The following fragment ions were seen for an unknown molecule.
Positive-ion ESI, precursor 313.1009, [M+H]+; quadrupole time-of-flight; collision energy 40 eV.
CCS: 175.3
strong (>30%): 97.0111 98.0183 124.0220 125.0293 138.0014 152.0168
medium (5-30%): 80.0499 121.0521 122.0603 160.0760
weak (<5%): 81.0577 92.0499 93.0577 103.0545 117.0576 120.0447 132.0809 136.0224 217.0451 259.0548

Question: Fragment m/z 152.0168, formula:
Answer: C7H6NOS+
Question: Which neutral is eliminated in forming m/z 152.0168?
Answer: C10H11NO
Question: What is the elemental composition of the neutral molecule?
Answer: C17H16N2O2S
Question: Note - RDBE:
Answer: 11
Question: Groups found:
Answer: amide; benzene ring; thiazole; alkyne
Question: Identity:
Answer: 4-cyclopropyl-N-methyl-N-[4-(prop-2-yn-1-yloxy)phenyl]-1,3-thiazole-5-carboxamide
Question: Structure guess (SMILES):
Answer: c1cc(N(C)C(=O)c2scnc2C2CC2)ccc1OCC#C
